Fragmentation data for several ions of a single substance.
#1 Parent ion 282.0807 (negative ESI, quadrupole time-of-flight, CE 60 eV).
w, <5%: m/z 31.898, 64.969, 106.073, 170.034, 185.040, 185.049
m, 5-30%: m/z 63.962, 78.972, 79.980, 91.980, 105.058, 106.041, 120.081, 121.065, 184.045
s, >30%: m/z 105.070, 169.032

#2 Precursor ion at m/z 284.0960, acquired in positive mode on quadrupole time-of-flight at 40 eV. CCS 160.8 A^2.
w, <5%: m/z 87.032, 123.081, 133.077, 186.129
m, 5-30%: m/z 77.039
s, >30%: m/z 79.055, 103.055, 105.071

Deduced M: 283.0880 from 282.0807 as [M-H]-; 283.0887 from 284.0960 as [M+H]+.
Formula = C13H17NO4S
Fragments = from the [M+H]+ precursor, 105.071 C8H9+; 103.055 C8H7+; 79.055 C6H7+; 77.039 C6H5+
Name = 1-(3-ethylbenzenesulfonyl)pyrrolidine-3-carboxylic acid
Smiles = CCc1cccc(S(=O)(=O)N2CCC(C(=O)O)C2)c1
